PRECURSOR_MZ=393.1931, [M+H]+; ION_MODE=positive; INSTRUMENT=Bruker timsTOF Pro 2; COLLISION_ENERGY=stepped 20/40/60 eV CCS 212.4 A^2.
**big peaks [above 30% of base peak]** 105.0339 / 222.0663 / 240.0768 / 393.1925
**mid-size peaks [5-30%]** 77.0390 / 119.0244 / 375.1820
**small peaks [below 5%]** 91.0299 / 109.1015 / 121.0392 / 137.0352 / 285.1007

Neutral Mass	392.1848
Candidate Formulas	C22H24N4O3 (+2.5 ppm), C19H28ClF3N2O (+4.1 ppm), C18H20N10O (+9.4 ppm); 91 CHNOPSFCl formulas within 10 ppm
Formula	C22H24N4O3
Fragments	240.0768 C13H10N3O2+; 222.0663 C13H8N3O+; 119.0244 C6H3N2O+; 105.0339 C7H5O+; 77.0390 C6H5+
Rdbe	13
Smiles	N(C(=O)c1ccccc1)c1ccc(NC(=O)C(=O)NCCC2=CCCCC2)cn1
